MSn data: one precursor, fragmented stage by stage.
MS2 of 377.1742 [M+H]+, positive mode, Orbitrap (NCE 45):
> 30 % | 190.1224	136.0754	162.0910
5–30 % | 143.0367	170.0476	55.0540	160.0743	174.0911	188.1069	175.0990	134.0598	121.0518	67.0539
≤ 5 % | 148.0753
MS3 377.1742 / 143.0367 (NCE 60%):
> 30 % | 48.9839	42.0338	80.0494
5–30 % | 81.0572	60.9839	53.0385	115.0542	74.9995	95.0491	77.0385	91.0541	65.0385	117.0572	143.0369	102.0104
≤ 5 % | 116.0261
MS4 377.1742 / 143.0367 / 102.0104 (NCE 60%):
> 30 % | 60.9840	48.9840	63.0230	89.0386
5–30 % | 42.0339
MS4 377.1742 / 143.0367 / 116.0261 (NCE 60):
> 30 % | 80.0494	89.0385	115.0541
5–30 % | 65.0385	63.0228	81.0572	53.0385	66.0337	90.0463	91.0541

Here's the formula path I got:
C19H26ClN4O2+, minus C13H18N2O2 gives C6H8ClN2+, minus C2H3N gives C4H5ClN+
C19H26ClN4O2+, minus C13H18N2O2 gives C6H8ClN2+, minus CHN gives C5H7ClN+
Which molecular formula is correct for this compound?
C19H25ClN4O2
Compound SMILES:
COc1ccccc1N1CCC(NC(=O)Cn2nc(C)c(Cl)c2C)CC1
